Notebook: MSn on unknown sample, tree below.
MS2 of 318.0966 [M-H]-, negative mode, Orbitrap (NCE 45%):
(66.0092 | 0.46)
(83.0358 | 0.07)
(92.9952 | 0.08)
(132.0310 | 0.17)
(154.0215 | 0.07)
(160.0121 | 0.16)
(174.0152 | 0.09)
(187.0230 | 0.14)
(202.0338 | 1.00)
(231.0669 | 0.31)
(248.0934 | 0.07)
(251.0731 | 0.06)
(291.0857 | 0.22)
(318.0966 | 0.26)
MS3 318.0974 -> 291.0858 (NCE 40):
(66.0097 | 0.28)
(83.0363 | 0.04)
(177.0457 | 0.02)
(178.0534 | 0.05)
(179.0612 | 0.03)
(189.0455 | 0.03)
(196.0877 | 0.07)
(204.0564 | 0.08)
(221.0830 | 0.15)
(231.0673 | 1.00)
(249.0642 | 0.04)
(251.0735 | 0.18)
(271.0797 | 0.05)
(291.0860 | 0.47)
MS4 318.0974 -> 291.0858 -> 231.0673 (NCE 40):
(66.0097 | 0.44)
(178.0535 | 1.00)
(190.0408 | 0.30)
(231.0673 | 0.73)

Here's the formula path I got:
C15H11F3N5- -(CHN)-> C14H10F3N4- -(F3H3)-> C14H7N4-
Give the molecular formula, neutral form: C15H12F3N5. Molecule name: N-({bicyclo[4.2.0]octa-1,3,5-trien-7-yl}methyl)-5-(trifluoromethyl)-[1,2,4]triazolo[1,5-a]pyrimidin-7-amine. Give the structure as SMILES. FC(F)(F)c1cc(NCC2Cc3ccccc32)n2ncnc2n1.
